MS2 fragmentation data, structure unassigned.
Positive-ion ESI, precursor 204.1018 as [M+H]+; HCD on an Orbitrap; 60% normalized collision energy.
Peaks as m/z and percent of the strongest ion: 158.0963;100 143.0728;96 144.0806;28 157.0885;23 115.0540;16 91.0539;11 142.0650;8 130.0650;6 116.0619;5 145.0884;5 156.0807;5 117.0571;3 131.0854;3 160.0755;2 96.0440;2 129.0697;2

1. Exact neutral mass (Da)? 203.0946
2. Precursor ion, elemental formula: C12H14NO2+
3. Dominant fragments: 158.0963 C11H12N+; 157.0885 C11H11N+; 144.0806 C10H10N+; 143.0728 C10H9N+; 115.0540 C9H7+
4. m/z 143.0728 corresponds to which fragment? C10H9N+
5. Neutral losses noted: CH2O2 (formic acid (or H2O + CO)) to 158.0963; C2H4O2 (acetic acid) to 144.0806
6. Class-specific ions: 130.0650 = indolylmethyl (quinolinium)
7. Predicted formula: C12H13NO2
8. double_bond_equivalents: 7
9. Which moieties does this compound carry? carboxylic acid; benzene ring; indole
10. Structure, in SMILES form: Cc1ccc2[nH]c(C)c(CC(=O)O)c2c1
